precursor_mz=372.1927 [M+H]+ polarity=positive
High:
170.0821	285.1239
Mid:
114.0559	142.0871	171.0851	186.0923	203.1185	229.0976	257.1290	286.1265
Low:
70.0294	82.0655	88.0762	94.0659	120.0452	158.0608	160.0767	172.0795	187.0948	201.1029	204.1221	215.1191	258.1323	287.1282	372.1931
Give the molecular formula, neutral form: C20H25N3O4
PRECURSOR_FORMULA: C20H26N3O4+
Which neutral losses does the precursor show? C4H9NO (morpholine) to 285.1239
Exam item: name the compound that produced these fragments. 1-[4-(1,3-benzoxazol-2-yl)piperidin-1-yl]-4-(morpholin-4-yl)butane-1,4-dione
Identify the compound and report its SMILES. O=C(CCC(=O)N1CCC(c2nc3ccccc3o2)CC1)N1CCOCC1
Instrument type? Bruker timsTOF Pro 2
Energy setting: stepped 20/40/60 eV
Collision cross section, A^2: 192.9
